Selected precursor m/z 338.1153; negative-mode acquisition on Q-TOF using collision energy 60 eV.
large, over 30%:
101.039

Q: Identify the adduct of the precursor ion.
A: [M-H]-
Q: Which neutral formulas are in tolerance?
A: C13H20F3N3O2S (-0.8 ppm), C18H17N3O4 (+2.0 ppm), C7H18F4N7O2P (+8.9 ppm); 61 CHNOPSFCl formulas within 10 ppm
Q: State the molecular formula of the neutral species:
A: C18H17N3O4
Q: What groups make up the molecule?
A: amide; benzene ring; pyrazole
Q: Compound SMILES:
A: Cn1nccc1C1OCCC1NC(=O)c1cc2ccccc2c(=O)o1
